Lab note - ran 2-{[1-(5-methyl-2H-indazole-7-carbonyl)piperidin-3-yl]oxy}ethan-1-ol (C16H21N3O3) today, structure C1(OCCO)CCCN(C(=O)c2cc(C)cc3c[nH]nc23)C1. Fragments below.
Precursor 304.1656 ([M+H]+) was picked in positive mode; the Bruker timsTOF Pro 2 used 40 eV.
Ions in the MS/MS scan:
159.056   100 [C9H7N2O+]; 131.061   16 [C8H7N2+]; 104.050   14
